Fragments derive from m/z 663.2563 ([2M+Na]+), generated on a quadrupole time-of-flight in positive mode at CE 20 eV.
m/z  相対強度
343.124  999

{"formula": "C17H18F2N2O2"}
